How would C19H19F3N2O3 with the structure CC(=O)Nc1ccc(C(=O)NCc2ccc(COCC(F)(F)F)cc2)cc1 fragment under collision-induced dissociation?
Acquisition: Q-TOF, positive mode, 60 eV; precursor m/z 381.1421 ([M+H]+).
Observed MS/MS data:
77.0387 30 C6H5+
79.0543 9 C6H7+
83.0103 9 C2H2F3+
91.0546 51 C7H7+
93.0703 19 C7H9+
102.0467 3 C8H6+
103.0546 55 C8H7+
105.0703 26 C8H9+
115.0550 6
119.0496 100 C8H7O+
120.0451 26
121.0290 3
121.0637 6 C8H9O+
123.0608 21
135.0605 4
203.0680 31 C10H10F3O+
CCS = 199.3
